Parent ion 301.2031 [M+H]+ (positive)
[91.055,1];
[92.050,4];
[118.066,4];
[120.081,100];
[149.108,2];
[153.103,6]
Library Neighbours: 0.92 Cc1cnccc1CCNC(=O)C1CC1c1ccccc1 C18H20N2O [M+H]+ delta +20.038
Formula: C17H24N4O
Smiles: Cc1ccncc1C(C)NCC1CCCOC1c1cn[nH]c1
Instrument: Bruker timsTOF Pro 2
Collision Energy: 40 eV
Ccs: 171.4
